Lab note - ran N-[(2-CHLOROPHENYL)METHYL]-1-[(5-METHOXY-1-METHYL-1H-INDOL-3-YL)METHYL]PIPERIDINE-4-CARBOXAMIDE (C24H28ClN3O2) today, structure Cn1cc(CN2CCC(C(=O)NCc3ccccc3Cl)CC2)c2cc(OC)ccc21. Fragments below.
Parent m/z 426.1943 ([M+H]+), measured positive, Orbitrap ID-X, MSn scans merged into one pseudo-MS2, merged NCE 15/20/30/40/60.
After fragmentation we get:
peak_mz, RA, Annotation
174.0913, 100, C11H12NO+
131.0729, 60, C9H9N+
159.0677, 49, 
130.0651, 21, C9H8N+
91.0540, 14, C7H7+
89.0385, 7, C7H5+
211.1229, 5, C14H15N2+
103.0542, 4, 
65.0384, 4, C5H5+
426.1926, 4, C24H29ClN3O2+
290.1402, 4, 
382.2025, 4, C23H29ClN3+
77.0385, 3, C6H5+
116.0495, 3, C8H6N+
121.0759, 3, C7H9N2+
95.0491, 2, C6H7O+
